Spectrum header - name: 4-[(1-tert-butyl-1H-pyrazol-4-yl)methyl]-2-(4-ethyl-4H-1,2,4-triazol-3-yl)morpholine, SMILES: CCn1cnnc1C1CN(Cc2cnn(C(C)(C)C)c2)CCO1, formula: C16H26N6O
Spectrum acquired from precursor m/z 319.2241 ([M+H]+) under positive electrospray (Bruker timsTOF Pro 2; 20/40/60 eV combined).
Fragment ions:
strong (>30%): 137.1078 [C8H13N2+] 81.0450 [C4H5N2+]
medium (5-30%): 319.2245 [C16H27N6O+] 195.1244 [C9H15N4O+]
